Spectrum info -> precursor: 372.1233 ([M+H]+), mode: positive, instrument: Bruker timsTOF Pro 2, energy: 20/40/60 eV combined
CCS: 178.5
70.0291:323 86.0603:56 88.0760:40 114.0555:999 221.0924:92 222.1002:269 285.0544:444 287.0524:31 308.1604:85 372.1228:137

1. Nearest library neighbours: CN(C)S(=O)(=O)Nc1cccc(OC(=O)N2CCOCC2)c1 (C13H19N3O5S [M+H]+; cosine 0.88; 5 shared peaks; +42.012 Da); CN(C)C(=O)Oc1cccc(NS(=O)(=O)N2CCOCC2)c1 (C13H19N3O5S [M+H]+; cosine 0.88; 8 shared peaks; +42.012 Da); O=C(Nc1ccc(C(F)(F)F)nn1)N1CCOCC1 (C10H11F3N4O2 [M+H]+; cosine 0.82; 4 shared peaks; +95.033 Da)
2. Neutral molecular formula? C15H21N3O6S
3. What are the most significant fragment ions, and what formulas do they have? 285.0544 C11H13N2O5S+, 221.0924 C11H13N2O3+, 114.0555 C5H8NO2+, 86.0603 C4H8NO+, 70.0291 C3H4NO+
4. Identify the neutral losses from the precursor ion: C4H9NO (morpholine) to 285.0544
5. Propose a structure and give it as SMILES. O=C(Oc1cccc(NS(=O)(=O)N2CCOCC2)c1)N1CCOCC1
